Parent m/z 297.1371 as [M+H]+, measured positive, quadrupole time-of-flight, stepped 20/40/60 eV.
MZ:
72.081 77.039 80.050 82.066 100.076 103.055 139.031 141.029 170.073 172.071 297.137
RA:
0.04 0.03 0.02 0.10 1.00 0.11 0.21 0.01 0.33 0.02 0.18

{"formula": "C15H21ClN2O2", "smiles": "CC1OCCNC1C(=O)N(C)CCc1ccc(Cl)cc1"}
